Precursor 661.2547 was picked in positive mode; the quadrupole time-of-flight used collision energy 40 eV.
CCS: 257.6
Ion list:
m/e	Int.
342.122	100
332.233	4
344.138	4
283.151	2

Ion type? [2M+Na]+
Top-ranked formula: C19H17N3O2
What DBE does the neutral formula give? 13
